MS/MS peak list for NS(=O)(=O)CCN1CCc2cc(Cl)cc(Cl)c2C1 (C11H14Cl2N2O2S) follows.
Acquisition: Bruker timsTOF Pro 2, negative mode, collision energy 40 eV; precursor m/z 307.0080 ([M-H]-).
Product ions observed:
61.971, 23%
78.973, 50%
79.982, 100%
93.997, 7%
105.997, 28%
